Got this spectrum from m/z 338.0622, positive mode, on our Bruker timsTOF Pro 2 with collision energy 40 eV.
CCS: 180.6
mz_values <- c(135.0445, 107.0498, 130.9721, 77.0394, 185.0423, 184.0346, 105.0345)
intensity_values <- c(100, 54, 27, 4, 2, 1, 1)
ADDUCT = [M+H]+
NEUTRAL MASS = 337.0539
PRECURSOR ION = C16H17ClNO3S+
FRAGMENTS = 135.0445 C8H7O2+, 130.9721 C5H4ClS+, 107.0498 C7H7O+, 77.0394 C6H5+
DIAGNOSTIC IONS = 77.0394 = phenyl
FORMULA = C16H16ClNO3S
RDBE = 9
GROUPS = carboxylic acid; amide; benzene ring; thiophene; aryl chloride
SMILES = CN(Cc1ccc(C(=O)O)cc1)C(=O)CCc1ccc(Cl)s1
